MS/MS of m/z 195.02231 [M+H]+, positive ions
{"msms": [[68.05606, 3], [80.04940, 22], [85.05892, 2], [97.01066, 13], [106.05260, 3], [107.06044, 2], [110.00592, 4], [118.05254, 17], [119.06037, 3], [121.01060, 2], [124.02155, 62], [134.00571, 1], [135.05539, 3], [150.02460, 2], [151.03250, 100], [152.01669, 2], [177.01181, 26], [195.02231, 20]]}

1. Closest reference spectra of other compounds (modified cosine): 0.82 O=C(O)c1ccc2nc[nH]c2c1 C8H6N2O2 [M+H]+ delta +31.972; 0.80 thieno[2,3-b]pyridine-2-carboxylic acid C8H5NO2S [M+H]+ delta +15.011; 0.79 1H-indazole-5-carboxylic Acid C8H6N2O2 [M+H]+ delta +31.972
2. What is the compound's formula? C8H6N2O2S
3. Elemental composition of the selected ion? C8H7N2O2S+
4. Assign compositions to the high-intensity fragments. 177.01181 C8H5N2OS+; 151.03250 C7H7N2S+
5. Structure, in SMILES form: O=C(O)c1ccc(-c2ccn[nH]2)s1
6. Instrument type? Orbitrap ID-X
7. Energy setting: NCE 30
